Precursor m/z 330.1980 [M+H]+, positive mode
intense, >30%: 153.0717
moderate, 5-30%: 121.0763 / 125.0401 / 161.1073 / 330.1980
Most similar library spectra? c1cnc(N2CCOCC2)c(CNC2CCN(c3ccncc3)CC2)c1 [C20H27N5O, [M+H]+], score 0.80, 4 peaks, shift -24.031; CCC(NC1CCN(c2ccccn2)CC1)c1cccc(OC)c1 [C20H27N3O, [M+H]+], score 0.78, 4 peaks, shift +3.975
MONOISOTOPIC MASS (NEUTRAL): 329.1903
MolecularFormula: C19H24FN3O
How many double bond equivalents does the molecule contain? 9
Proposed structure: c1(N2CCC(NCc3ccc(OCC)c(F)c3)CC2)ccccn1
Which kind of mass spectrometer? Bruker timsTOF Pro 2
Energy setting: 20 eV
Collision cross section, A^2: 178.8
